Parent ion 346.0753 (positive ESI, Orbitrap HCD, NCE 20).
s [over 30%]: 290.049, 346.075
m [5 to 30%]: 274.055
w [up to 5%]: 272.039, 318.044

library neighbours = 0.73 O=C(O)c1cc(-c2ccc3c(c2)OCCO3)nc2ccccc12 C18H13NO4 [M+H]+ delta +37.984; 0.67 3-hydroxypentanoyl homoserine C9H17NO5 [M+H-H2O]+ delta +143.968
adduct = [M+H]+
formula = C17H13ClFN3O2
precursor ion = C17H14ClFN3O2+
smiles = CCOC(=O)c1nc(Nc2ccc(F)c(Cl)c2)c2ccccc2n1
